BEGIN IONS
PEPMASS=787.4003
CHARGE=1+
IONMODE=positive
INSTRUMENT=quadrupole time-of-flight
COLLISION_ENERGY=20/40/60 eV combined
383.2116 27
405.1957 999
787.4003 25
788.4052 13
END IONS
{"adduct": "[2M+Na]+", "formula": "C23H27FN2O2"}
